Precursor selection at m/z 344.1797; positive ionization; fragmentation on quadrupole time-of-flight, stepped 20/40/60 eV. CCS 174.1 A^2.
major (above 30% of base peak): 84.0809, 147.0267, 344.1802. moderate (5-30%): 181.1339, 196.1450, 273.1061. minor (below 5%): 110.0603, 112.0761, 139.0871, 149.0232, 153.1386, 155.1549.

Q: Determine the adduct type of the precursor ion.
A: [M+H]+
Q: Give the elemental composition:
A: C19H25N3OS
Q: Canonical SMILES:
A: O=C(NCc1csc2ccccc12)N1CCCC(N2CCCC2)C1
